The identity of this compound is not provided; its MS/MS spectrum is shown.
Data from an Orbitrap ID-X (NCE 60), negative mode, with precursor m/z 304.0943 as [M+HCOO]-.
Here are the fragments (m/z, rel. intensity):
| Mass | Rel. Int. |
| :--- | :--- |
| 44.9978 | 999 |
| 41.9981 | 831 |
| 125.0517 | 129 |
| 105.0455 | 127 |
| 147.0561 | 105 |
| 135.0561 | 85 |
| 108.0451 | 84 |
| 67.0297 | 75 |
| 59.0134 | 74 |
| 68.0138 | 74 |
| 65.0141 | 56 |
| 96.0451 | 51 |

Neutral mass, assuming [M+HCOO]-: 304.0943 - 44.9982 = 259.0961 Da.
Formula: C10H14FN3O4, -2.8 ppm, RDBE 5 (one of 11 candidates at 5 ppm).
Product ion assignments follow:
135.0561 C7H7N2O-, loss of C4H8FNO5
125.0517 C6H6FN2-, loss of C5H9NO6
67.0297 C3H3N2-, loss of C8H12FNO6
65.0141 C3HN2-, loss of C8H14FNO6
59.0134 C2H3O2-, loss of C9H12FN3O4
41.9981 CNO-, loss of C10H15FN2O5; cyanate
Parts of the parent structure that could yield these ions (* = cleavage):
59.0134 *OC(*)CO
We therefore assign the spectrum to CC1(F)C(O)C(CO)OC1n1ccc(N)nc1=O, a compound of formula C10H14FN3O4.
Q: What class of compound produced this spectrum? Pyrimidine 2-deoxyribonucleosides
